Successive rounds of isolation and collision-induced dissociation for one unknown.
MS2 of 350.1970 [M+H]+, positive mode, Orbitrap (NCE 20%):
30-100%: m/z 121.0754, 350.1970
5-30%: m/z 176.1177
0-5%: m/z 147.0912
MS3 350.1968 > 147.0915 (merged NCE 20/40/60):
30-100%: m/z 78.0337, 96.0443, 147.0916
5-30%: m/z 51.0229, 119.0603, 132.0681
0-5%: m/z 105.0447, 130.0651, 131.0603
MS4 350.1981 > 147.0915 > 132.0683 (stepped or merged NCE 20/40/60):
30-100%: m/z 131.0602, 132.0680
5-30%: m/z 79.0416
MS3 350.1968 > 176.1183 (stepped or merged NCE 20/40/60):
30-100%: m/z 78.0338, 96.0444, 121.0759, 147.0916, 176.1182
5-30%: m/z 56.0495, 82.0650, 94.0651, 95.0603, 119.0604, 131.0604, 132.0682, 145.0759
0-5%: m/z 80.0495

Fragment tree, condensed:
C20H24N5O+ -(C11H13N3O)-> C9H11N2+ -(CH3)-> C8H8N2+
C20H24N5O+ -(C10H10N2O)-> C10H14N3+
1. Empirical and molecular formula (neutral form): C20H23N5O
2. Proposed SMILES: O=C(CN1CCN(c2ccccn2)CC1)N1N=CCC1c1ccccc1
